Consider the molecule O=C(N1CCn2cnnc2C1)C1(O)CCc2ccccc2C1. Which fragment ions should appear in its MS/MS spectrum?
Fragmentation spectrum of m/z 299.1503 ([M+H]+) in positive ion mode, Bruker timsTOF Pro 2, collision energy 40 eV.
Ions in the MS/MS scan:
82.0408:614[C3H4N3+] 110.0354:541 123.0669:399[C5H7N4+] 125.0826:969[C5H9N4+] 129.0704:999[C10H9+] 151.0618:909[C6H7N4O+] 153.0776:267[C6H9N4O+] 157.0654:526[C11H9O+]
